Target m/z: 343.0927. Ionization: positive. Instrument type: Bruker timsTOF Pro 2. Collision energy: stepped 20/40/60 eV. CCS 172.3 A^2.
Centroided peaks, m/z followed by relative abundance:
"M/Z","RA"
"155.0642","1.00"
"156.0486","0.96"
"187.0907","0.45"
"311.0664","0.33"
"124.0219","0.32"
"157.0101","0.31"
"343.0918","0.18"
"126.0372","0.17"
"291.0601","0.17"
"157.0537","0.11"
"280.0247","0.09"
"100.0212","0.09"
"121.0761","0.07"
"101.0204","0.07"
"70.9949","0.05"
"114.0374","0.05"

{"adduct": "[M+H]+", "neutral_mass": "342.0850", "formula": "C15H16F2N2O3S", "groups": "amide, phenol, methoxy, benzene ring, thiazole, aryl fluoride", "smiles": "COC(C)c1nc(CN(C)C(=O)c2c(O)cc(F)cc2F)cs1"}
